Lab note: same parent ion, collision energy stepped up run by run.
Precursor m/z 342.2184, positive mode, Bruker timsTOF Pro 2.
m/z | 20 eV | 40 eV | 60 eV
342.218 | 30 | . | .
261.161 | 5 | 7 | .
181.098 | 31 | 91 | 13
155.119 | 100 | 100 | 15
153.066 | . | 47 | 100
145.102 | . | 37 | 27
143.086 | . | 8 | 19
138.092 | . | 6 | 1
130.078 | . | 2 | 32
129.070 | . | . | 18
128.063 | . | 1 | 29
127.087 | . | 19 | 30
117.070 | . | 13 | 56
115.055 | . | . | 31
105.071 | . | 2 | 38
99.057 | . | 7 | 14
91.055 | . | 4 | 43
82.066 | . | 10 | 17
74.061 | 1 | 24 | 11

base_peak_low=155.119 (C8H15N2O+); base_peak_high=153.066 (C7H9N2O2+)
1. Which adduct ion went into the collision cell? [M+H]+
2. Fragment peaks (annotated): 181.098 C9H13N2O2+; 155.119 C8H15N2O+; 153.066 C7H9N2O2+; 145.102 C11H13+; 143.086 C11H11+; 130.078 C10H10+; 129.070 C10H9+; 128.063 C10H8+
3. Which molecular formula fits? C20H27N3O2
4. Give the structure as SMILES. CC1(CNC(=O)N2CC(NC(=O)C3CCC3)C2)Cc2ccccc2C1
